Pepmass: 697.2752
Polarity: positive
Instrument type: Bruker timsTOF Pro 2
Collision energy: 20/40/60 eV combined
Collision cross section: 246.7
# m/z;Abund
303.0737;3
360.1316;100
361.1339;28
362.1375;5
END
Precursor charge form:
[2M+Na]+
What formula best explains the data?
C19H19N3O3
2D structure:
c1cccc(NC(=O)c2cccc(NC(C)=O)c2)c1C(=O)NC1CC1
